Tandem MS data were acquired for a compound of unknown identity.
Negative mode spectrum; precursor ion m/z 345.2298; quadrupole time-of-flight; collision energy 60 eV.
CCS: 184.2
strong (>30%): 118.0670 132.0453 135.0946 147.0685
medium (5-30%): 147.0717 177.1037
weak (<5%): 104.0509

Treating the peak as [M-H]- leaves a neutral of 345.2298 + 1.0073 = 346.2371 Da.
Note: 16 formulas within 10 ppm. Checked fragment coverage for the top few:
C19H30N4O2 +0.6 ppm, 91%
C17H35N2O3P -4.2 ppm, 63%
C12H27FN10O +5.0 ppm, 55%
C15H26N10 +8.3 ppm, 91%
C14H28F2N8 -9.9 ppm, 55%
In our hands C19H30N4O2 and C15H26N10 covered the product ions equally; we went with C19H30N4O2 (+0.6 ppm, RDBE 7).
My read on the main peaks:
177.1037 C10H13N2O-, loss of C9H16N2O
147.0717 C9H9NO-, loss of C10H20N3O
135.0946 C8H11N2-, loss of C11H18N2O2
132.0453 C8H6NO-, loss of C11H23N3O
118.0670 C8H8N-, loss of C11H21N3O2
Interpreted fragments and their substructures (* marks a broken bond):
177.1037 *NCCc1ccc(NC(C)=O)cc1
147.0717 *Cc1ccc(NC(C)=O)cc1
135.0946 *NCCc1ccc(N*)cc1
132.0453 *c1ccc(NC(C)=O)cc1
Our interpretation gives N-{4-[2-({[2-(2-methylpiperidin-1-yl)ethyl]carbamoyl}amino)ethyl]phenyl}acetamide (C19H30N4O2): CC(=O)Nc1ccc(CCNC(=O)NCCN2CCCCC2C)cc1
